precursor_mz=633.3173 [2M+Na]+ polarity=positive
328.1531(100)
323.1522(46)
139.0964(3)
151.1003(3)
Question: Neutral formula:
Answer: C17H23NO4
Question: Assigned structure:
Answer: COc1cccc(C(C)CC(=O)N2CCC(C(=O)O)CC2)c1
Question: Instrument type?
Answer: Bruker timsTOF Pro 2
Question: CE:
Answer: 40 eV
Question: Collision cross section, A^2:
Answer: 237.0
